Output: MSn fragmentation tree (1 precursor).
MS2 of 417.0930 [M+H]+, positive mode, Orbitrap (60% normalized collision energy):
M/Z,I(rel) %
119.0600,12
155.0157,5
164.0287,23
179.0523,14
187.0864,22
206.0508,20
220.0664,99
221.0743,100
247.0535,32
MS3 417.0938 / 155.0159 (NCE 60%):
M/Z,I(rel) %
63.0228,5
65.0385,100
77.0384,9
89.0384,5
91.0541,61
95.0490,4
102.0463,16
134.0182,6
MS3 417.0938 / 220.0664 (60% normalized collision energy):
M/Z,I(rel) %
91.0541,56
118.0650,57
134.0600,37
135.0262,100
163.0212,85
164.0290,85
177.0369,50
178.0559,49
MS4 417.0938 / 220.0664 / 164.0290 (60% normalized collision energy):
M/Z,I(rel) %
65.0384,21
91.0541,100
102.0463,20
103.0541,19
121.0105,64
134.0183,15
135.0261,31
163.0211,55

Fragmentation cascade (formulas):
C20H21N2O4S2+, minus C13H14N2O2S gives C7H7O2S+
C20H21N2O4S2+, minus C9H9O3S gives C11H12N2OS+, minus C2H4N2 gives C9H8OS+
Identify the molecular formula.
C20H20N2O4S2
In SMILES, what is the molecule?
COc1ccc(-c2nc(NC(=O)CS(=O)(=O)c3ccc(C)cc3)sc2C)cc1
